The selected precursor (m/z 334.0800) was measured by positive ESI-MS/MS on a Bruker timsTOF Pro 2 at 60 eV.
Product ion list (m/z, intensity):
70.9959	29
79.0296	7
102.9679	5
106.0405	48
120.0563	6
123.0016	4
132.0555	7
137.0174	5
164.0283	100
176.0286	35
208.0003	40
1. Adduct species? [M+H]+
2. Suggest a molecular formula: C14H15N5OS2
3. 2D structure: CCc1nnc(C(C)SCc2csc(-c3ncccn3)n2)o1
